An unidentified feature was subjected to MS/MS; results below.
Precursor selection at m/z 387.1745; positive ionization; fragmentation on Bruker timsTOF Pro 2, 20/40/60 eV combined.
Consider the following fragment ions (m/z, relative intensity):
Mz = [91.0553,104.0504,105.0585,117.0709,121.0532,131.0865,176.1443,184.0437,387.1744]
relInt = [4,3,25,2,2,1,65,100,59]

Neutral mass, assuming [M+H]+: 387.1745 - 1.0073 = 386.1672 Da.
Mass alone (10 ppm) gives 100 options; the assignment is C21H26N2O3S, error +2.1 ppm, RDBE 10.
Fragment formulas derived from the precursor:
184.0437 C8H10NO2S+, loss of C13H17NO
176.1443 C12H18N+, loss of C9H9NO3S
105.0585 C7H7N+, loss of C14H20NO3S
91.0553 C7H7+, loss of C14H20N2O3S; benzyl/tropylium
Taken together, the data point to 1-(4-benzylpiperidin-1-yl)-2-[(4-methanesulfonylphenyl)amino]ethan-1-one (C21H26N2O3S; c1ccccc1CC1CCN(C(=O)CNc2ccc(S(C)(=O)=O)cc2)CC1).
